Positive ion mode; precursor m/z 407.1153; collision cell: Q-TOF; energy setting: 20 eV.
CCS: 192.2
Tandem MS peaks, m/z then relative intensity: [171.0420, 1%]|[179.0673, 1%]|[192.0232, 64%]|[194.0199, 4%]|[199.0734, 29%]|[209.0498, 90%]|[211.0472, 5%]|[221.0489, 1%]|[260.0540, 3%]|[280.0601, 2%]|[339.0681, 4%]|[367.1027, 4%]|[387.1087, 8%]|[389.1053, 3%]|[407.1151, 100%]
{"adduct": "[M+H]+", "neutral_mass": "406.1075", "precursor_ion": "C19H18F3N4OS+", "fragments": "387.1087 C19H17F2N4OS+; 367.1027 C19H16FN4OS+; 209.0498 C8H9N4OS+; 199.0734 C11H10F3+; 192.0232 C8H6N3OS+", "neutral_losses": "FH (hydrogen fluoride) to 387.1087", "formula": "C19H17F3N4OS", "rdbe": "12", "groups": "amide; benzene ring; pyrazole; thiazole; trifluoromethyl", "smiles": "Cn1cc(-c2nc(C(=O)NCC3(c4cccc(C(F)(F)F)c4)CC3)cs2)cn1", "name": "2-(1-methyl-1H-pyrazol-4-yl)-N-({1-[3-(trifluoromethyl)phenyl]cyclopropyl}methyl)-1,3-thiazole-4-carboxamide"}
